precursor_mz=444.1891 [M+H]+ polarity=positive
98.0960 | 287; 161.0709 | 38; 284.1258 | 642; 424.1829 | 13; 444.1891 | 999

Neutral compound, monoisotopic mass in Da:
443.1821
State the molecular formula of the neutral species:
C24H24F3N3O2
What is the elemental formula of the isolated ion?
C24H25F3N3O2+
Fragment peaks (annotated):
284.1258 C15H17F3NO+, 161.0709 C9H9N2O+, 98.0960 C6H12N+
Inferred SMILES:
Cc1nc2ccccc2c(=O)n1CC1CCN(C(=O)Cc2cccc(C(F)(F)F)c2)CC1
MS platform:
Orbitrap ID-X
Energy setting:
NCE 20%
